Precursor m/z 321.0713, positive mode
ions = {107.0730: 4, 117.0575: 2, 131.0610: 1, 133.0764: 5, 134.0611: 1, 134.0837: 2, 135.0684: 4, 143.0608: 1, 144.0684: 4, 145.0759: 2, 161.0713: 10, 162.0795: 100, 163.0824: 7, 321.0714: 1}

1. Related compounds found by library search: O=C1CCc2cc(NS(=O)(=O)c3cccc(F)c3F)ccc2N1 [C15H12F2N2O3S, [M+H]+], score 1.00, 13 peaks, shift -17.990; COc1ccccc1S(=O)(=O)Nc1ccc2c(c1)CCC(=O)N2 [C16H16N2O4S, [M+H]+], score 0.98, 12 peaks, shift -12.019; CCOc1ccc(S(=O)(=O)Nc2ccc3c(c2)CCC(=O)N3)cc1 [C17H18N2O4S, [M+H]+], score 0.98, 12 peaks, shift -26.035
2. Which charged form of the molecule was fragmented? [M+H]+
3. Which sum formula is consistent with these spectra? C15H13FN2O3S
4. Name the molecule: 2-fluoro-N-(2-oxo-1,2,3,4-tetrahydroquinolin-6-yl)benzene-1-sulfonamide
5. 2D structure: O=C1CCc2cc(NS(=O)(=O)c3ccccc3F)ccc2N1
6. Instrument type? Bruker timsTOF Pro 2
7. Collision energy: 40 eV
8. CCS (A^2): 177.9
